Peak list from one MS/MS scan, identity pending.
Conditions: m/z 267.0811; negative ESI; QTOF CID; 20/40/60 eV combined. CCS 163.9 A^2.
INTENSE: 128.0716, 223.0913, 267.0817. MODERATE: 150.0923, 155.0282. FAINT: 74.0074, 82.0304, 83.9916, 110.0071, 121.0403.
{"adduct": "[M-H]-", "formula": "C12H16N2O3S", "groups": "carboxylic acid, amide, piperidine, thiazole", "name": "1-[3-(1,3-thiazol-2-yl)propanoyl]piperidine-3-carboxylic acid", "smiles": "O=C(O)C1CCCN(C(=O)CCc2nccs2)C1"}
